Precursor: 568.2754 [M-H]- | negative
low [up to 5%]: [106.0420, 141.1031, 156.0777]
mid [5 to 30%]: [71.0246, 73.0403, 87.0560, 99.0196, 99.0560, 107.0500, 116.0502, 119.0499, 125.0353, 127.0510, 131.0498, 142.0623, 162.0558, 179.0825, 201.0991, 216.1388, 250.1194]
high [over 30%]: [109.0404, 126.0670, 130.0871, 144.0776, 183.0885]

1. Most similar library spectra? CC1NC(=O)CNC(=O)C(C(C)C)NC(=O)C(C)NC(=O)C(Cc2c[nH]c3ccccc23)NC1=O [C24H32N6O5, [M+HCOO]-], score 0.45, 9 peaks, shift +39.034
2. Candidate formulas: C23H40N9O6P (-2.2 ppm), C29H39N5O7 (-4.0 ppm), C23H44ClF4N3O6 (-4.9 ppm); 155 CHNOPSFCl formulas within 5 ppm
3. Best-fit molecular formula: C29H39N5O7
4. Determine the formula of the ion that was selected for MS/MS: C29H38N5O7-
5. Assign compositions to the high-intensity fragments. 250.1194 C12H16N3O3-, 183.0885 C7H11N4O2-, 144.0776 C5H10N3O2-, 130.0871 C6H12NO2-, 127.0510 C5H7N2O2-, 126.0670 C5H8N3O-, 109.0404 C5H5N2O-, 73.0403 C2H5N2O-
6. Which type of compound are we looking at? Carboxylic acids and derivatives / Amino acids, peptides, and analogues
7. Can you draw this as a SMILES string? CC(C)CC(NC(=O)C(Cc1ccccc1)NC(=O)CNC(=O)C(C)NC(=O)C(N)Cc1ccc(O)cc1)C(=O)O
8. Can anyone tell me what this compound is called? DADLE
9. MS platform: Orbitrap ID-X
10. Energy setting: NCE 60%
